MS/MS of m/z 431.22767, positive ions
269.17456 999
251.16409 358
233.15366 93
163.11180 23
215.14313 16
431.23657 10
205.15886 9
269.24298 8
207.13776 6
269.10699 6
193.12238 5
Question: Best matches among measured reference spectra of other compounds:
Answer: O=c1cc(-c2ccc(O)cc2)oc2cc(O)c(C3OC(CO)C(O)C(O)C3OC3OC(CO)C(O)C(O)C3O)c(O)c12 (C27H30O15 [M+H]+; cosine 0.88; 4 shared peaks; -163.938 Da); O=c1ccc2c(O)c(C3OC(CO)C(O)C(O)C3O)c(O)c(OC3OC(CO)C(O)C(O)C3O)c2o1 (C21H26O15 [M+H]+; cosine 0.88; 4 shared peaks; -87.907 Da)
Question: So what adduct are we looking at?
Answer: [M+H]+
Question: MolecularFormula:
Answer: C21H34O9
Question: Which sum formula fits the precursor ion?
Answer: C21H35O9+
Question: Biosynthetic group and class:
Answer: Terpenoids > Sesquiterpenoids
Question: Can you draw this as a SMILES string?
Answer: CC1=C2CC(O)(C(C)(C)O)C(OC3OC(CO)C(O)C(O)C3O)CC(C)C2CC1=O
Question: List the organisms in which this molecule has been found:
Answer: Gardenia jasminoides
Question: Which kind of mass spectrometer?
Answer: Orbitrap ID-X
Question: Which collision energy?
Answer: NCE 15
